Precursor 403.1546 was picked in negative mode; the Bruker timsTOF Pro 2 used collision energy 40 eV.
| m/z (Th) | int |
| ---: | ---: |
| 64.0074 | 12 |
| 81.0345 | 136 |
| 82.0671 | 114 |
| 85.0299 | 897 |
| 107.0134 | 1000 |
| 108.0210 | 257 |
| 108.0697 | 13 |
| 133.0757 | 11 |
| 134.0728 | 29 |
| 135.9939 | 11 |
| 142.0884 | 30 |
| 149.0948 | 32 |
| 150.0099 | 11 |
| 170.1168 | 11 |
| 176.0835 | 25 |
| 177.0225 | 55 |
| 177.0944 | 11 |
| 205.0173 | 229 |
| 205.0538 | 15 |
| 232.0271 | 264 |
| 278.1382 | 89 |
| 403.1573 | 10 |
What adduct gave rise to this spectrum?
[M-H]-
How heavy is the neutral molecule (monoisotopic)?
404.1615
Deduce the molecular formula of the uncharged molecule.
C20H25ClN4O3
Key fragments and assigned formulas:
278.1382 C13H18N4O3-, 232.0271 C11H7ClN3O-, 142.0884 C7H12NO2-, 108.0210 C4H2N3O-, 85.0299 C4H5O2-, 82.0671 C5H8N-, 81.0345 C5H5O-
If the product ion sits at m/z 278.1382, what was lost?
C7H6Cl
Give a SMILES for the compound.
CC1(C)CN(C(=O)Nc2cnn(Cc3ccc(Cl)cc3)c2)CC2(CCOC2)O1
